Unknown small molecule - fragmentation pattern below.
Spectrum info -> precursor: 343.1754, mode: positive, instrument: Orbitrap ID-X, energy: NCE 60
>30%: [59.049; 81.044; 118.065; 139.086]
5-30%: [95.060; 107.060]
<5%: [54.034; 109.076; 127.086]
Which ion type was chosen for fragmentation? [M+H]+
Proposed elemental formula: C18H22N4O3
Tentative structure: COCCn1cc(CNC(=O)C2Cc3ccccc3N2C(C)=O)cn1
